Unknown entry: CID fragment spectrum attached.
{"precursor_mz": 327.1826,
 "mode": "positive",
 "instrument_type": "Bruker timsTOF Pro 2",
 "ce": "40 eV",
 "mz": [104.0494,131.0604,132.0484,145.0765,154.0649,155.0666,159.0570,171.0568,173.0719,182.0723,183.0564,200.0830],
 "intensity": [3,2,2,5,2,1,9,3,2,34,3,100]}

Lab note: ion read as [M+H]+, so M = 327.1826 - 1.0073 = 326.1753 Da.
Formula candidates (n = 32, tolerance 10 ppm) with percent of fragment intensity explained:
C16H27N2O3P -1.9 ppm, 87%
C17H27ClN2O2 -2.4 ppm, 84%
C9H24FN8O2P +2.9 ppm, 92%
C18H22N4O2 +3.2 ppm, 98%
C10H26N6O4S +5.2 ppm, 85%
best_formula=C18H22N4O2 ppm_error=+3.2 rdbe=10
Here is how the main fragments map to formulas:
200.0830 C11H10N3O+, loss of C7H13NO
182.0723 C11H8N3+, loss of C7H15NO2
145.0765 C9H9N2+, loss of C9H14N2O2
What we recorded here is N-(1-methyl-3-phenyl-1H-pyrazol-4-yl)-5-oxa-8-azaspiro[3.5]nonane-8-carboxamide, with formula C18H22N4O2 and SMILES Cn1cc(NC(=O)N2CCOC3(CCC3)C2)c(-c2ccccc2)n1.
